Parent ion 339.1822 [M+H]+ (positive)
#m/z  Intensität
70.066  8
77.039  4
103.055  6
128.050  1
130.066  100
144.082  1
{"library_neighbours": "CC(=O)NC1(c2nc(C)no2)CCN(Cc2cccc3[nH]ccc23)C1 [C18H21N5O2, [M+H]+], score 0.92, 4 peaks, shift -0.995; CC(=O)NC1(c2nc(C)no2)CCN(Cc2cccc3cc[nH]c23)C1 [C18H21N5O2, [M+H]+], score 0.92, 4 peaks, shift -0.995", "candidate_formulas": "C10H24FN8O2P (+1.6 ppm), C19H22N4O2 (+1.9 ppm), C11H23F5N4O2 (+2.4 ppm), C14H20F2N8 (-8.8 ppm), C15H18N10 (+9.9 ppm); 39 CHNOPSFCl formulas within 10 ppm", "formula": "C19H22N4O2", "smiles": "CCc1nc(C2CCCN2C(=O)CCc2c[nH]c3ccccc23)no1", "instrument": "Bruker timsTOF Pro 2", "collision_energy": "60 eV", "ccs": "174.6"}
